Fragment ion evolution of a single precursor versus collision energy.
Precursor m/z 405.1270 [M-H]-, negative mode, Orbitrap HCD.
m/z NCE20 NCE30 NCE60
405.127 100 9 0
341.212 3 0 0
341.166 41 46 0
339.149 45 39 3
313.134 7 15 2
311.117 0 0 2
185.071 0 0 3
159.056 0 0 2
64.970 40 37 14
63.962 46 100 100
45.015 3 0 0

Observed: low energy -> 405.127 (C23H21N2O3S-) base peak; high energy -> 63.962 (O2S-) base peak.
1. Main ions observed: 341.166 C23H21N2O-; 339.149 C23H19N2O-; 313.134 C21H17N2O-; 64.970 HO2S-; 63.962 O2S-
2. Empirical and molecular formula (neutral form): C23H22N2O3S
3. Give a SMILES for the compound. c1cc(C(=O)Nc2ccc(N3CCCCS3(=O)=O)cc2)ccc1-c1ccccc1
